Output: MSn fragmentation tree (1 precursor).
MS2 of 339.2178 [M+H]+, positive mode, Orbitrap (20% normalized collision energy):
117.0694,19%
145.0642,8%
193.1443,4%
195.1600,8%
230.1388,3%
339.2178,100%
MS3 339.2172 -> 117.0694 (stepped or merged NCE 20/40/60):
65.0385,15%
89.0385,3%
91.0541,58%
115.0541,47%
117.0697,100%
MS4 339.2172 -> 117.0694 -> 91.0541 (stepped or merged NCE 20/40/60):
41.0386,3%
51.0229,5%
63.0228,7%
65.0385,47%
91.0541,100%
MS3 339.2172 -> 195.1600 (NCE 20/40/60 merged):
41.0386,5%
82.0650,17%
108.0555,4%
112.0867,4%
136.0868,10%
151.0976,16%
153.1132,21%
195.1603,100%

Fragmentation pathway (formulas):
C20H27N4O+ -(C11H18N4O)-> C9H9+ -(C2H2)-> C7H7+
C20H27N4O+ -(C10H8O)-> C10H19N4+
Candidate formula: C20H26N4O. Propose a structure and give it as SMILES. CCCn1cnnc1C1CCN(C(=O)C2(c3ccccc3)CC2)CC1. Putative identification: 1-(1-PHENYLCYCLOPROPANECARBONYL)-4-(4-PROPYL-4H-1,2,4-TRIAZOL-3-YL)PIPERIDINE.
